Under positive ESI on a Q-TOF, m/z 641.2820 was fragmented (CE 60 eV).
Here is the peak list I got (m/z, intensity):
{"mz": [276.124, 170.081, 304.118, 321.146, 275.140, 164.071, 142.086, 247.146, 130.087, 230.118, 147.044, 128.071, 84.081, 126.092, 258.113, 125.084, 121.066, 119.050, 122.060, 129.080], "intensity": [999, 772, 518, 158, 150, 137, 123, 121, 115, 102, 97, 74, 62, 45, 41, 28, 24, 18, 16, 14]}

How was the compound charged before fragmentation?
[2M+H]+
exact_mass_neutral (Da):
320.1372
Precursor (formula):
C32H41N4O10+
Give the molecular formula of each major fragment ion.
321.146 C16H21N2O5+, 304.118 C16H18NO5+, 276.124 C15H18NO4+, 275.140 C15H19N2O3+, 247.146 C14H19N2O2+, 170.081 C8H12NO3+, 164.071 C9H10NO2+, 142.086 C7H12NO2+
What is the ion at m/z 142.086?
C7H12NO2+
Formula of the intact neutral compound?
C16H20N2O5
Double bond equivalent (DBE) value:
8
functional_groups:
carboxylic acid, amide, benzene ring, pyrrolidine
Resolved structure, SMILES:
C(N)(=O)Cc1ccc(OCC(=O)N2CCC(C)(C(=O)O)C2)cc1
Identity:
1-{2-[4-(carbamoylmethyl)phenoxy]acetyl}-3-methylpyrrolidine-3-carboxylic acid
